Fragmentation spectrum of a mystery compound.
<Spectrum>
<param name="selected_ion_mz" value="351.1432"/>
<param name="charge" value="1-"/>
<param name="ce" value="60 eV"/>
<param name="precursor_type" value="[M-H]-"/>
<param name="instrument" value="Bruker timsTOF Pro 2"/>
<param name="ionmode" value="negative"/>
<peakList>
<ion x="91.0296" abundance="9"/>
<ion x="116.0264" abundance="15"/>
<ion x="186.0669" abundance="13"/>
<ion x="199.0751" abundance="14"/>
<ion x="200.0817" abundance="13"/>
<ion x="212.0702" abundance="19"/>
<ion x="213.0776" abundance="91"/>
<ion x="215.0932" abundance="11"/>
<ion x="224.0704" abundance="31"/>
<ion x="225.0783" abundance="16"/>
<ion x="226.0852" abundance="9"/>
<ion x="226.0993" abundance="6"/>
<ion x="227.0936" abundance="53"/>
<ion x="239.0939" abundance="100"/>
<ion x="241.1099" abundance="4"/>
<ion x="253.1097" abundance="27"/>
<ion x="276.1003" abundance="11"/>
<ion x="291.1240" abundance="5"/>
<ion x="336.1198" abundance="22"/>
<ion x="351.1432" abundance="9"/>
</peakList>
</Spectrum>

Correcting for [M-H]-, the parent compound comes out at 351.1432 + 1.0073 = 352.1505 Da.
63 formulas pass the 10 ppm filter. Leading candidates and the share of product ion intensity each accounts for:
C15H16N10O -1.1 ppm, 100%
C17H19F3N4O -1.8 ppm, 99%
C12H17FN10O2 -4.3 ppm, 100%
C13H21N8O2P -5.8 ppm, 100%
Same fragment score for C17H19F3N4O and C15H16N10O; reported formula C17H19F3N4O (error -1.8 ppm, RDBE 9).
Fragment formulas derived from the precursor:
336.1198 C16H15F3N4O-, loss of a methyl radical (CH3)
253.1097 C14H13N4O-, loss of C3H5F3
239.0939 C13H11N4O-, loss of C4H7F3
227.0936 C12H11N4O-, loss of C5H7F3
213.0776 C11H9N4O-, loss of C6H9F3
Parts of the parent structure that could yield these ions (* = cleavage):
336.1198 *Cc1cc(=O)[nH]c(-c2ccc(N3CCCC(C(F)(F)F)C3)nc2)n1
253.1097 *c1cc(=O)[nH]c(-c2ccc(N3CCCC(*)C3)nc2)n1
213.0776 *N(*)c1ccc(-c2nc(CC)cc(=O)[nH]2)cn1
So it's c1cc(N2CCCC(C(F)(F)F)C2)ncc1-c1nc(CC)cc(=O)[nH]1, which fits C17H19F3N4O.
